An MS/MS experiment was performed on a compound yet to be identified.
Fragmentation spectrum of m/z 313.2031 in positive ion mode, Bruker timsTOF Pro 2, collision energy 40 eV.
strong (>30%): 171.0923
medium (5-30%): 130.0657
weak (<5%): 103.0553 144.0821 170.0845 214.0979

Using [M+H]+, the arithmetic 313.2031 - 1.0073 gives 312.1958 Da for M.
10 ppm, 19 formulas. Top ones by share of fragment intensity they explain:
C18H24N4O +2.6 ppm, 98%
C8H25FN10S -3.3 ppm, 7%
C8H22F2N10O +3.9 ppm, 95%
C11H21FN10 +7.5 ppm, 10%
C18H24N4O is favoured by the fragmentation data (+2.6 ppm; RDBE 9).
My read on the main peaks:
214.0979 C12H12N3O+, loss of C6H13N
171.0923 C11H11N2+, loss of C7H14N2O
170.0845 C11H10N2+, loss of C7H15N2O
Candidate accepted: CN(CC1CCC1)C(=O)NC(c1ccccc1)c1nccn1C, C18H24N4O.
